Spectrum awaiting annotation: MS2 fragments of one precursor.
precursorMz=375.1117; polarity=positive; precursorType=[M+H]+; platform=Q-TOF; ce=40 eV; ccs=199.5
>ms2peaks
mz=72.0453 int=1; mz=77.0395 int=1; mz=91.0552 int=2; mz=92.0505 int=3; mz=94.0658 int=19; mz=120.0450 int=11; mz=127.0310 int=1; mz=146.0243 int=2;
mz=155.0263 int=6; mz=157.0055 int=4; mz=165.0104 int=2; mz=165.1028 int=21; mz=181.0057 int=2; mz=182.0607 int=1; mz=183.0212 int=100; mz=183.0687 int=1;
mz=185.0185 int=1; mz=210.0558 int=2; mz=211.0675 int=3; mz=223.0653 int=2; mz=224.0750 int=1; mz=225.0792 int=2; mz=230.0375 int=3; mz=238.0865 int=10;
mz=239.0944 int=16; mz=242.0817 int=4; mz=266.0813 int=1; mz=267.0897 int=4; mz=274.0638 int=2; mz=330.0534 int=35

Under [M+H]+, neutral M equals 375.1117 - 1.0073 = 374.1044 Da.
Filtering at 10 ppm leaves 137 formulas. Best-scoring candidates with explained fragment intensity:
C17H18N4O4S -1.2 ppm, 100%
C11H19N8O3PS +1.5 ppm, 100%
C19H19ClN2O4 +2.9 ppm, 98%
Fragment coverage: C19H19ClN2O4 equals C17H18N4O4S. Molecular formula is C19H19ClN2O4 (+2.9 ppm, RDBE 11).
Main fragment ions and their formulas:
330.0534 C17H13ClNO4+, loss of dimethylamine or ethylamine (C2H7N)
238.0865 C15H12NO2+, loss of C4H8ClNO2
183.0212 C9H8ClO2+, loss of C10H12N2O2
165.1028 C9H13N2O+, loss of C10H7ClO3
155.0263 C8H8ClO+, loss of C11H12N2O3
120.0450 C7H6NO+, loss of C12H14ClNO3
94.0658 C6H8N+, loss of C13H12ClNO4
Candidate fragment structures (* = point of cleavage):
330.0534 *C(=O)c1cccc(NC(=O)Cc2cc(Cl)c3c(c2)OCCO3)c1
183.0212 *Cc1cc(Cl)c2c(c1)OCCO2
165.1028 *Nc1cccc(C(=O)NCC)c1
94.0658 *Nc1cccc(*)c1
Formula C19H19ClN2O4 - structure O=C(Cc1cc(Cl)c2c(c1)OCCO2)Nc1cccc(C(=O)NCC)c1.
